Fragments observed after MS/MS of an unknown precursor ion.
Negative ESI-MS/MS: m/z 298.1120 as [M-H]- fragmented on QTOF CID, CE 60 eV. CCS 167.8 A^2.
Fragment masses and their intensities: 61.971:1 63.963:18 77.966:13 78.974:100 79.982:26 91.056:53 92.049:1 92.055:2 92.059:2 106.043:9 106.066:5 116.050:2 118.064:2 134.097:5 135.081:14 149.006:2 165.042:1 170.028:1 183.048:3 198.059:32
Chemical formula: C14H21NO4S
What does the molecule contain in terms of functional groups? carboxylic acid; sulfonamide; benzene ring
Annotated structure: CCCc1ccccc1S(=O)(=O)NC(C(=O)O)C(C)C
